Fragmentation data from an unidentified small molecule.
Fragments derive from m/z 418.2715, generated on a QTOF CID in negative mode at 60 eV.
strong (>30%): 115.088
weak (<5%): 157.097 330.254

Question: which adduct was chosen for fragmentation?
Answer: [M+HCOO]-
Question: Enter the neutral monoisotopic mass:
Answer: 373.2729
Question: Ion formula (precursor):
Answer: C23H36N3O4-
Question: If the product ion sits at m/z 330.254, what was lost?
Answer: C3H4O3
Question: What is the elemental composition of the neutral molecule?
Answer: C22H35N3O2
Question: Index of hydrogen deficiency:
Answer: 7
Question: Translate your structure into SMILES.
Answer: CC(=O)NC(C(=O)NCc1ccccc1CN1CC(C)CC(C)C1)C(C)C
